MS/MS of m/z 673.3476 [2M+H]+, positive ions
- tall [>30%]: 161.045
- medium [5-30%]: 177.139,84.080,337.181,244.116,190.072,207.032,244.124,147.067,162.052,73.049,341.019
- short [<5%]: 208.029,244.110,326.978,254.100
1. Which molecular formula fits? C18H20N6O
2. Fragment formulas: 190.072 C8H8N5O+; 177.139 C11H17N2+; 161.045 C7H5N4O+; 84.080 C5H10N+
3. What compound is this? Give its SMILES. O=C(Cc1nc2ncccn2n1)N1CCC(Nc2ccccc2)CC1
4. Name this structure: 1-[4-(phenylamino)piperidin-1-yl]-2-{[1,2,4]triazolo[1,5-a]pyrimidin-2-yl}ethan-1-one
5. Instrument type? Bruker timsTOF Pro 2
6. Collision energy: 60 eV
7. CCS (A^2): 240.4
